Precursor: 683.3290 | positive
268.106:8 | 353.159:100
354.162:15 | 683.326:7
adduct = [2M+Na]+
neutral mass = 330.1692
formula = C17H22N4O3
smiles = CC(c1nc(-c2cc(CN3CCOCC3)c[nH]c2=O)no1)C1CC1
instrument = Bruker timsTOF Pro 2
collision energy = 20/40/60 eV combined
ccs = 281.7
